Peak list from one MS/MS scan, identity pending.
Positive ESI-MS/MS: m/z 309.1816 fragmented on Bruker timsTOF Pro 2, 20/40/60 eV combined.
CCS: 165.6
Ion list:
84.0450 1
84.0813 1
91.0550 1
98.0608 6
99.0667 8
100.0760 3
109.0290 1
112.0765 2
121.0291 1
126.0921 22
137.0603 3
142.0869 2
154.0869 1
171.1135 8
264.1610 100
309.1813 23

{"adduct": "[M+H]+", "neutral_mass": "308.1736", "precursor_ion": "C16H25N2O4+", "fragments": "264.1610 C15H22NO3+, 171.1135 C8H15N2O2+, 137.0603 C8H9O2+, 126.0921 C7H12NO+, 99.0667 C5H9NO+, 98.0608 C5H8NO+", "neutral_losses": "CH3NO (formamide (or NH3 + CO)) to 264.1610", "diagnostic_ions": "100.0760 = methylene-morpholinium", "formula": "C16H24N2O4", "rdbe": "6", "groups": "amide, tertiary amine, benzene ring, morpholine", "smiles": "CCOc1ccccc1OCCN1CCOC(C)C1C(N)=O"}
